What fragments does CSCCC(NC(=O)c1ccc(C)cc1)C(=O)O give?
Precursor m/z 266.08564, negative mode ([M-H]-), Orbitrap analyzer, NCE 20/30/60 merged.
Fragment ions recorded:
strong (>30%): 46.99546 [CH3S-] 218.08063 [C12H12NO3-] 266.08374 [C13H16NO3S-]
medium (5-30%): 160.07551 [C10H10NO-] 174.09102 [C11H12NO-] 222.09420 [C12H16NOS-]
weak (<5%): 133.06473 [C9H9O-] 147.08029 [C10H11O-]
